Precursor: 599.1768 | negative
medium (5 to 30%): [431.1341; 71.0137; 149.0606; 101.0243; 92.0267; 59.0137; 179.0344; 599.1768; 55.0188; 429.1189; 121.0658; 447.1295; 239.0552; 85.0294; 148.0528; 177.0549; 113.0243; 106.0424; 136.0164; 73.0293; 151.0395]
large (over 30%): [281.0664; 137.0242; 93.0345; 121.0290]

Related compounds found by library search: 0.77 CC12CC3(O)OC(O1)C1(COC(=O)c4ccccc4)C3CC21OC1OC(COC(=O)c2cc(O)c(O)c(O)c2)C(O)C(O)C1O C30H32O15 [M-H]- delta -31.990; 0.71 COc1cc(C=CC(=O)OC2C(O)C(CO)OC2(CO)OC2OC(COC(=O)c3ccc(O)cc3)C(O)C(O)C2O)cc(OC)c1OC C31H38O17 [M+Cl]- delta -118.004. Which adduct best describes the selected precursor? [M-H]-. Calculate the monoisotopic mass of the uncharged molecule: 600.1843. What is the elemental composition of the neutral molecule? C30H32O13. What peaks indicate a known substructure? 59.0137 = acetate or sugar cross-ring ion. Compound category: Lipids and lipid-like molecules / Prenol lipids. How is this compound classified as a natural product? Terpenoids > Monoterpenoids. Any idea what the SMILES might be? c1cccc(C(=O)OCC23C4OC5(O)CC(C)(O4)C2(OC2OC(COC(=O)c4ccc(O)cc4)C(O)C(O)C2O)CC53)c1. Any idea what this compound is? mudanpioside C. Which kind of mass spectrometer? Orbitrap ID-X, MSn scans merged into one pseudo-MS2. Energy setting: NCE 20/30/40/60 merged.
